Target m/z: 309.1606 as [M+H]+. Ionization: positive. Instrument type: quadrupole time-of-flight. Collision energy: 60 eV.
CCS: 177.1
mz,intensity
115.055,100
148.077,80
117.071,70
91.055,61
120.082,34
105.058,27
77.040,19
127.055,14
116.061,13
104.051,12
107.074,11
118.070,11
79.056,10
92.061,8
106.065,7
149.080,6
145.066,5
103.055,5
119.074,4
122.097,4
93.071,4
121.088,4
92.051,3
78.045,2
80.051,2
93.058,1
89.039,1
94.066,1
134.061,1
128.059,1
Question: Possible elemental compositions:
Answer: C14H23F3N2S (-0.3 ppm), C10H22FN6O2P (+2.4 ppm), C19H20N2O2 (+2.7 ppm); 26 CHNOPSFCl formulas within 10 ppm
Question: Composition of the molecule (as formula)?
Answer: C19H20N2O2
Question: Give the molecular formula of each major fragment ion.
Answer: 148.077 C9H10NO+, 120.082 C8H10N+, 117.071 C9H9+, 115.055 C9H7+, 91.055 C7H7+
Question: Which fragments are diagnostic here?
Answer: 77.040 = phenyl
Question: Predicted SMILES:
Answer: CN(C)c1ccc(C(=O)NCCc2cc3ccccc3o2)cc1
